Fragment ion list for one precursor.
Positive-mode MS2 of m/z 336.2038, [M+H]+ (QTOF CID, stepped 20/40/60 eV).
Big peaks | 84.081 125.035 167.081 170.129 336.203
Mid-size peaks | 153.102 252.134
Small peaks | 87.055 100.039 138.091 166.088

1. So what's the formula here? C16H25N5O3
2. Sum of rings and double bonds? 7
3. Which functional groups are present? amide; urea; piperidine
4. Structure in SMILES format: CC(C)c1noc(CCC(=O)N2CCCC(N3CCNC3=O)C2)n1
